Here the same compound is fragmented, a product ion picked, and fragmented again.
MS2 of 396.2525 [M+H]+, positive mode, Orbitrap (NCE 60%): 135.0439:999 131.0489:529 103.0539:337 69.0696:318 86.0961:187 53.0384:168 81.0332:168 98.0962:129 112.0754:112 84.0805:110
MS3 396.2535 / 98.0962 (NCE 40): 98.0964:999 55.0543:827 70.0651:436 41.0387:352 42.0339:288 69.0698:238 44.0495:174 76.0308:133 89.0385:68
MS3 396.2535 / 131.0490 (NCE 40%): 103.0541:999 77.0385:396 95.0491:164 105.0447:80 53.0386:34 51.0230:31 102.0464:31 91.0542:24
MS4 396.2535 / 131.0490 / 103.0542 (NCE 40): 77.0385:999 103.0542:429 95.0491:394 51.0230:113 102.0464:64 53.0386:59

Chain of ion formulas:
C25H34NO3+, minus C19H22O3 gives C6H12N+
C25H34NO3+, minus C16H27NO2 gives C9H7O+, minus CO gives C8H7+
- Write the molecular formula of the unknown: C25H33NO3
- Biosynthetic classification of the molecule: Alkaloids > Lysine alkaloids > Piperidine alkaloids
- Structure, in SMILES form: O=C(C=CC=CCCCCCCC=Cc1ccc2c(c1)OCO2)N1CCCCC1
- What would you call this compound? Piperchabamide c
- Known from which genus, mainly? Piper
